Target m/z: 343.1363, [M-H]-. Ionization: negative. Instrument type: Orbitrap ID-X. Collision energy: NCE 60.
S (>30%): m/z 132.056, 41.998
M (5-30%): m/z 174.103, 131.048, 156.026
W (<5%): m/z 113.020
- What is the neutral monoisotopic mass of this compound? 344.1449
- Which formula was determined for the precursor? C18H17F2N4O-
- List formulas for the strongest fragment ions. 174.103 C10H12N3-, 132.056 C7H6N3-, 131.048 C7H5N3-, 113.020 C6H3F2-, 41.998 CNO-
- Fragment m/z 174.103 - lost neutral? C8H5F2NO
- What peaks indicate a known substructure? 41.998 = cyanate
- Which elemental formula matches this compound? C18H18F2N4O
- RDB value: 11
- Tentative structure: CCCn1c(CCNC(=O)c2cc(F)cc(F)c2)nc2cccnc21
- Which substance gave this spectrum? 3,5-DIFLUORO-N-(2-{3-PROPYL-3H-IMIDAZO[4,5-B]PYRIDIN-2-YL}ETHYL)BENZAMIDE
